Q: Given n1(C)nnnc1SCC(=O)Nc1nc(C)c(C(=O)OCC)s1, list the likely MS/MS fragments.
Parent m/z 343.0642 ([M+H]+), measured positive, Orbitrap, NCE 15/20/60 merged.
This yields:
>30%: 157.0179 [C4H5N4OS+] 175.9832 231.0258 [C8H11N2O2S2+] 259.0207 [C9H11N2O3S2+] 343.0637 [C11H15N6O3S2+]
5-30%: 101.0167 159.0219 [C5H7N2O2S+] 204.0148
